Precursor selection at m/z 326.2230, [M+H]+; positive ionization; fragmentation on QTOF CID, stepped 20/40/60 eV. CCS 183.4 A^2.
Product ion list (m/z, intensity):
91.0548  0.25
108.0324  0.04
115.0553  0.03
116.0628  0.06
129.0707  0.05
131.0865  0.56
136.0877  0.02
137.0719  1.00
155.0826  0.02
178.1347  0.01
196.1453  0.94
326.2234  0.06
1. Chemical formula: C20H27N3O
2. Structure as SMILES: CCCc1cc(C(=O)N(CCC)C2CCc3ccccc3C2)[nH]n1
